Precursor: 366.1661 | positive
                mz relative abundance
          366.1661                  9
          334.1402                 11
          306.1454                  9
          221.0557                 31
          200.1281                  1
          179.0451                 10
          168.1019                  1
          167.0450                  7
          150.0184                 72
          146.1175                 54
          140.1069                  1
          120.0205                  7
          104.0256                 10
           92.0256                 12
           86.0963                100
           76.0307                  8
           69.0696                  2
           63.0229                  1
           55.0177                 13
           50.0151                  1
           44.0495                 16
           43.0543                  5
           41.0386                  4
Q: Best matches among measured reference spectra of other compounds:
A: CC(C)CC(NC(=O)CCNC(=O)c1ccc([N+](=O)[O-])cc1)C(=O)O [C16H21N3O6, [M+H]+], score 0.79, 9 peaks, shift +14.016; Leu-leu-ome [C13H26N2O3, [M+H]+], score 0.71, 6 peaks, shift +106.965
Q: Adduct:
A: [M+H]+
Q: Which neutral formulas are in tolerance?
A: C17H23N3O6 (+0.4 ppm), C15H25F2N3O3S (+1.0 ppm), C12H26F3N3O4S (-2.2 ppm), C20H28ClNOS (+2.2 ppm), C9H26F2N7O2PS (+3.8 ppm); 35 CHNOPSFCl formulas within 5 ppm
Q: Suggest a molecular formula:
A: C17H23N3O6
Q: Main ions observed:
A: 221.0557 C10H9N2O4+, 150.0184 C7H4NO3+, 146.1175 C7H16NO2+, 86.0963 C5H12N+, 44.0495 C2H6N+
Q: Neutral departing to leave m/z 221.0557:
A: C7H15NO2
Q: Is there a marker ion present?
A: 86.0963 = leucine/isoleucine immonium
Q: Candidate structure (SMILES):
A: N(C(=O)CCNC(=O)c1ccc([N+](=O)[O-])cc1)C(CC(C)C)C(=O)OC
Q: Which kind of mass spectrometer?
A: Orbitrap ID-X, MSn scans merged into one pseudo-MS2
Q: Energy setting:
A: stepped or merged NCE 15/20/40/60
